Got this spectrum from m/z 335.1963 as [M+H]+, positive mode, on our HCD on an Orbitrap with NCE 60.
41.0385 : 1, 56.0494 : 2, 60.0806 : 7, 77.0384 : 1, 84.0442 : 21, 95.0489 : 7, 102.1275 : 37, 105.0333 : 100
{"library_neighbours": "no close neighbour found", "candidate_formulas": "C18H26N2O4 (-0.7 ppm), C11H26N8O2S (-2.8 ppm), C11H23F5N6 (-4.2 ppm), C18H29ClF2O (+4.6 ppm); 14 CHNOPSFCl formulas within 5 ppm", "formula": "C18H26N2O4", "fragments": "105.0333 C7H5O+, 102.1275 C6H16N+, 84.0442 C4H6NO+", "diagnostic_ions": "105.0333 = benzoyl", "name": "proglumide", "smiles": "CCCN(CCC)C(=O)C(CCC(=O)O)NC(=O)c1ccccc1"}
